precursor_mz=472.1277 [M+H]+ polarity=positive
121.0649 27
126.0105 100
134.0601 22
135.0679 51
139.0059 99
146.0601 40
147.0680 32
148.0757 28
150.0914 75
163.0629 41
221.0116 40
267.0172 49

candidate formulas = C25H21F3NO3P (-1.5 ppm), C23H22ClN3O6 (+1.5 ppm), C15H24Cl2F5N5O2 (-4.9 ppm); 166 CHNOPSFCl formulas within 5 ppm
formula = C23H22ClN3O6
fragments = 267.0172 C11H8ClN2O4+, 221.0116 C10H6ClN2O2+, 150.0914 C9H12NO+, 148.0757 C9H10NO+, 146.0601 C9H8NO+, 134.0601 C8H8NO+, 121.0649 C8H9O+
smiles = CCOC(=O)c1nn(-c2ccccc2Cl)c(=O)cc1OCC(=O)Nc1cc(C)ccc1OC
instrument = Orbitrap ID-X
collision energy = 60% (normalized)
